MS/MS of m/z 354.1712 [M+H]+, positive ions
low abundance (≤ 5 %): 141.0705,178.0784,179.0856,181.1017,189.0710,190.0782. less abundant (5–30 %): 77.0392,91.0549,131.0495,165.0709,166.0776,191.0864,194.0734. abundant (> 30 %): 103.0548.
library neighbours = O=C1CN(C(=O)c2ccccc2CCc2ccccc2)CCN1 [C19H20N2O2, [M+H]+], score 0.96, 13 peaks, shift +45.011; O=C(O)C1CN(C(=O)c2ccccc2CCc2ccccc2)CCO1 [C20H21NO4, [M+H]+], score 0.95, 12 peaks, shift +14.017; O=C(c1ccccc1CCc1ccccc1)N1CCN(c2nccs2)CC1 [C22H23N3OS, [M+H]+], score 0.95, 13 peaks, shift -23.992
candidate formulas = C21H23NO4 (+3.4 ppm), C22H24FNS (+7.3 ppm), C11H24F5N5S (-9.4 ppm); 49 CHNOPSFCl formulas within 10 ppm
formula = C21H23NO4
precursor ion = C21H24NO4+
fragments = 191.0864 C15H11+, 190.0782 C15H10+, 189.0710 C15H9+, 179.0856 C14H11+, 131.0495 C9H7O+, 103.0548 C8H7+, 91.0549 C7H7+, 77.0392 C6H5+
groups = carboxylic acid; amide; benzene ring; morpholine
smiles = c1ccc(CCc2ccccc2)c(C(=O)N2CCOC(CC(=O)O)C2)c1
instrument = Bruker timsTOF Pro 2
collision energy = 60 eV
ccs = 178.6
